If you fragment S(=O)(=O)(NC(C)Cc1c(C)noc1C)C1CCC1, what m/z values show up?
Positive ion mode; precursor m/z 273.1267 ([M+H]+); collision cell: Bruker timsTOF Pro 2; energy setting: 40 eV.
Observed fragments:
big peaks (over 30%): 81.058 [C5H7N+] / 96.081 [C6H10N+] / 138.092 [C8H12NO+]
mid-size peaks (5 to 30%): 80.050 [C5H6N+] / 82.065 [C5H8N+] / 94.066 [C6H8N+] / 95.073 [C6H9N+] / 155.119 [C8H15N2O+]
CCS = 157.4
